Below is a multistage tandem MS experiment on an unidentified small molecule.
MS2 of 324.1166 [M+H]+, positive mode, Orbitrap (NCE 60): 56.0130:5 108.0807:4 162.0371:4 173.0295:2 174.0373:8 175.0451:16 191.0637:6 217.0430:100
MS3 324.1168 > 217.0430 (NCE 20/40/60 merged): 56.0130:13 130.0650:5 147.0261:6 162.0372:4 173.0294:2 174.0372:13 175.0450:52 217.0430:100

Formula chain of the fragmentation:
C18H18N3OS+ -(C7H9N)-> C11H9N2OS+
Neutral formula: C18H17N3OS. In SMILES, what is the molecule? Cc1cccc(NC(=O)NCc2cncc(-c3ccsc3)c2)c1.
